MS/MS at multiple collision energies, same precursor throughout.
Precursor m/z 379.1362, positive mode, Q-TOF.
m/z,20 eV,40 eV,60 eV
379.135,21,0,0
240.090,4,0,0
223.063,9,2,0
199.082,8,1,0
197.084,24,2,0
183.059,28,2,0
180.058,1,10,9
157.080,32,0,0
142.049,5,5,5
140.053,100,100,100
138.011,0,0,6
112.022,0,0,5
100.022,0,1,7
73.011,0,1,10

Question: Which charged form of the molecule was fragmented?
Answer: [M+H]+
Question: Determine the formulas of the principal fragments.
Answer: 197.084 C10H14ClN2+; 183.059 C8H11N2OS+; 180.058 C10H11ClN+; 157.080 C7H13N2S+; 140.053 C7H10NS+
Question: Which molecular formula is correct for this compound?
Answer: C18H23ClN4OS
Question: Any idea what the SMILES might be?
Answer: Cc1csc(C(C)(C)NC(=O)NC2CCN(c3ccc(Cl)cc3)C2)n1
